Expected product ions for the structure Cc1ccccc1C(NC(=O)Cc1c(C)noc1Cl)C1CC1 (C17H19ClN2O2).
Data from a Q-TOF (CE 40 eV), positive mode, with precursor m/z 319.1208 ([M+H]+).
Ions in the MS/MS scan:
70.0660:8 = C4H8N+, 75.9951:12 = C2H3ClN+, 91.0549:13 = C7H7+,
105.0705:62 = C8H9+, 117.0706:27 = C9H9+, 120.0812:8 = C8H10N+,
129.0711:7 = C10H9+, 130.0060:11 = C5H5ClNO+, 130.0788:25 = C10H10+,
145.1022:65 = C11H13+, 162.1288:100 = C11H16N+
Collision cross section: 172.4
